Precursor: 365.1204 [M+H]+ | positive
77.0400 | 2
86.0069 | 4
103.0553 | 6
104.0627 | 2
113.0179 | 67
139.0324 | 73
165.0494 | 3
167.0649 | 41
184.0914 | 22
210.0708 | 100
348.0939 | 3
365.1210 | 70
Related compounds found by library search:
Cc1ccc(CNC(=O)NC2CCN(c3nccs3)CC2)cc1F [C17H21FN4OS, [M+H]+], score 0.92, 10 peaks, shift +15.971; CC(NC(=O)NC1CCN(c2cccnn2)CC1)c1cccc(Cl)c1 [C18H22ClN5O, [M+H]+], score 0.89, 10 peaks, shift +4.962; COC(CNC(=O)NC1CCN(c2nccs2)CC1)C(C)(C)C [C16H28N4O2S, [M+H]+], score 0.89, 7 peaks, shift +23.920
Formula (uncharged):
C17H21ClN4OS
Name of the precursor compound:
3-[(4-chloro-3-methylphenyl)methyl]-1-[1-(1,3-thiazol-2-yl)piperidin-4-yl]urea
Propose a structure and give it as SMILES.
c1cnc(N2CCC(NC(=O)NCc3ccc(Cl)c(C)c3)CC2)s1
Instrument:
Bruker timsTOF Pro 2
Which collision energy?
20/40/60 eV combined
CCS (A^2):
180.0
